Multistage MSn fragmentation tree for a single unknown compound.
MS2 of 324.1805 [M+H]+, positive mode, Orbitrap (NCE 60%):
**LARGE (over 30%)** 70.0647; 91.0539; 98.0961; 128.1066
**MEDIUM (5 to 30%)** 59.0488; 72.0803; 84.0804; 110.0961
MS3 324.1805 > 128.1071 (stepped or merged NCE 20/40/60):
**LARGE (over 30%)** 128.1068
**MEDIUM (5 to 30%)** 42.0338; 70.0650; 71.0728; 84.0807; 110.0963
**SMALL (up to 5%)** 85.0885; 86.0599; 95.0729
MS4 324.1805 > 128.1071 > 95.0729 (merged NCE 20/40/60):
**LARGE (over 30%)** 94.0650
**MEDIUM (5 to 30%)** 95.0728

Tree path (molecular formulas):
C17H26NO5+ -(C10H12O4)-> C7H14NO+ -(CH5O)-> C6H9N+
Q: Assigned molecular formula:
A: C17H25NO5
Q: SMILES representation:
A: COC(=O)c1ccc(OCC(O)CN2CC(C)OC(C)C2)cc1
